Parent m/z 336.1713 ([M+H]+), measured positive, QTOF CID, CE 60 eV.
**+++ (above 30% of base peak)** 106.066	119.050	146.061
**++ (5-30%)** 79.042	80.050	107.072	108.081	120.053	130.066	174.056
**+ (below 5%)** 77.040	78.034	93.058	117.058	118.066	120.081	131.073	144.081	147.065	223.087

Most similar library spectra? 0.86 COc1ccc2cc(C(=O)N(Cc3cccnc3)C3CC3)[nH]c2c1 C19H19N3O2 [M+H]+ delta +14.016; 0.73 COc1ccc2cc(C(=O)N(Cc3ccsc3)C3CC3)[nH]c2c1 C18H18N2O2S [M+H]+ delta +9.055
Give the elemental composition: C20H21N3O2
What's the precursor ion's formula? C20H22N3O2+
Product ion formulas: 174.056 C10H8NO2+; 146.061 C9H8NO+; 106.066 C7H8N+
Molecular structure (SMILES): COc1ccc2cc(C(=O)N(C3CC3)C(C)c3cccnc3)[nH]c2c1
Name: N-cyclopropyl-6-methoxy-N-[1-(pyridin-3-yl)ethyl]-1H-indole-2-carboxamide
